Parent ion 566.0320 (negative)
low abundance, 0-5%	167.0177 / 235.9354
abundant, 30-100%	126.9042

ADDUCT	[M+Cl]-
FORMULA	C21H21F3IN3O2
CLASS	Benzenoids > Benzene and substituted derivatives > Benzoic acids and derivatives
SMILES	O=C(c1ccc(F)c(F)c1Nc1ccc(I)cc1F)N1CC(O)(C2CCCCN2)C1
NAME	Cobimetinib
INSTRUMENT	Orbitrap ID-X
COLLISION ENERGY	60% (normalized)
